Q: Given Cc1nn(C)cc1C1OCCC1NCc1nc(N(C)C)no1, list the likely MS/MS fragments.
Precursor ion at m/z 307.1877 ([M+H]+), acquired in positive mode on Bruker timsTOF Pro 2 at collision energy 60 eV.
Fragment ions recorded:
68.0500:67[C4H6N+] 80.0503:73[C5H6N+] 94.0657:111[C6H8N+] 97.0769:75[C5H9N2+] 109.0765:999[C6H9N2+] 119.0607:69[C7H7N2+] 121.0771:69[C7H9N2+] 123.0921:144[C7H11N2+] 133.0752:122[C8H9N2+] 135.0924:68[C8H11N2+] 147.0893:64 148.0879:100[C8H10N3+]
